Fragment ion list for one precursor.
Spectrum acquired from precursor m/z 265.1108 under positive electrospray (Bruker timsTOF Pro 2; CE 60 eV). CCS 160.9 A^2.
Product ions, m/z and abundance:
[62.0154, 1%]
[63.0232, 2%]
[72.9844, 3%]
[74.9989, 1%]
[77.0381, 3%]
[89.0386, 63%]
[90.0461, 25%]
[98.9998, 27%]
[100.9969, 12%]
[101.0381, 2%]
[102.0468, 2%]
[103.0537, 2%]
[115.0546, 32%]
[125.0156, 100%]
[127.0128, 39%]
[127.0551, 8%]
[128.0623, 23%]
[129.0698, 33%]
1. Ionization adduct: [M+H]+
2. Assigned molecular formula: C14H17ClN2O
3. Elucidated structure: c1ccc(Cl)c(CC2CN(C(=O)NC3CC3)C2)c1
